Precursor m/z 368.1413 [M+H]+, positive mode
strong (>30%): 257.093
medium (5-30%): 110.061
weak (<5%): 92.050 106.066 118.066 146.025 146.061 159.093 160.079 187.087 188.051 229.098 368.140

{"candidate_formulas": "C15H21F4N3OS (-0.3 ppm), C20H18FN3O3 (+2.2 ppm), C18H20F3N3S (+2.8 ppm), C12H22FN5O5S (+4.0 ppm), C17H22FN3O3S (-7.0 ppm); 90 CHNOPSFCl formulas within 10 ppm", "formula": "C20H18FN3O3", "fragments": "257.093 C14H13N2O3+", "rdbe": "13", "smiles": "Cc1noc(C)c1CC(=O)Nc1cccc(C(=O)Nc2cccc(F)c2)c1", "instrument": "Bruker timsTOF Pro 2", "collision_energy": "20/40/60 eV combined", "ccs": "187.0"}
